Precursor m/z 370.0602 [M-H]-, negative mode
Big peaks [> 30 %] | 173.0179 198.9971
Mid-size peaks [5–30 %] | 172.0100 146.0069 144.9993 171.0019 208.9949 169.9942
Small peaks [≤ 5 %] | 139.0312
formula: C16H16ClF2N3OS
fragments: 208.9949 C9H6ClN2S-; 198.9971 C10H3N2OS-; 173.0179 C9H5N2S-
rdbe: 9
groups: urea; pyridine; thiophene; aryl chloride
name: N-[6-(5-chlorothiophen-2-yl)pyridin-3-yl]-4,4-difluoroazepane-1-carboxamide
smiles: c1cc(NC(=O)N2CCCC(F)(F)CC2)cnc1-c1ccc(Cl)s1
instrument: Bruker timsTOF Pro 2
collision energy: 60 eV
ccs: 186.7
